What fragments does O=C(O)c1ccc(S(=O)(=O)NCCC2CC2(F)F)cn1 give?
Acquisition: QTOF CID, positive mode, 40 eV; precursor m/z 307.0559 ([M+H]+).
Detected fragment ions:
# STRONG [30-100%]
78.034 100.056
# MEDIUM [5-30%]
73.044 77.020 80.049 91.035 93.044 96.024 98.041 103.035 118.046 119.054 120.062 159.987 261.053
# WEAK [0-5%]
80.052
CCS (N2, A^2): 160.4
